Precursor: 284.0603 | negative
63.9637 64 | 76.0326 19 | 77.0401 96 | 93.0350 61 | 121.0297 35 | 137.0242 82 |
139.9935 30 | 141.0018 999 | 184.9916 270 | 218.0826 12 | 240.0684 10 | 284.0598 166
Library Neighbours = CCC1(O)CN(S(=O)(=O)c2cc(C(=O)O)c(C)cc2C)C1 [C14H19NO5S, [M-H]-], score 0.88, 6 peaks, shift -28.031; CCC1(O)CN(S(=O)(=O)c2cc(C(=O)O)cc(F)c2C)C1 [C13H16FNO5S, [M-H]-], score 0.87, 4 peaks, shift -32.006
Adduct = [M-H]-
Neutral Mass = 285.0671
Candidate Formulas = C12H15NO5S (+1.7 ppm), C8H14F2N3O4P (-5.0 ppm), C8H15NO10 (-7.1 ppm); 34 CHNOPSFCl formulas within 10 ppm
Formula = C12H15NO5S
Precursor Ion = C12H14NO5S-
Fragments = 184.9916 C7H5O4S-; 141.0018 C6H5O2S-; 93.0350 C6H5O-; 77.0401 C6H5-; 63.9637 O2S-
Smiles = CCC1(O)CN(S(=O)(=O)c2ccc(C(=O)O)cc2)C1
Name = 4-[(3-ethyl-3-hydroxyazetidin-1-yl)sulfonyl]benzoic acid
Instrument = Bruker timsTOF Pro 2
Collision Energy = 20/40/60 eV combined
Ccs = 166.9
